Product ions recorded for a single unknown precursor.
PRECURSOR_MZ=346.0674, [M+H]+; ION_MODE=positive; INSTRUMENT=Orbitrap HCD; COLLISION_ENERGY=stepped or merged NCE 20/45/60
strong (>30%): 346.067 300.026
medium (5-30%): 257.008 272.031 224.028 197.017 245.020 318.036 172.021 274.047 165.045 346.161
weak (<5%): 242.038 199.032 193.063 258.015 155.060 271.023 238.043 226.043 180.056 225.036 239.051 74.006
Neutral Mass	345.0606
Formula	C16H15N3O2S2
Rdbe	11
Groups	ester; aniline nitrogen; thioether; benzene ring; thiophene; pyrimidine
Smiles	CCOC(=O)c1sc2nc(SC)nc(-c3ccccc3)c2c1N
Name	ethyl 5-amino-2-(methylsulfanyl)-4-phenylthieno[2,3-d]pyrimidine-6-carboxylate
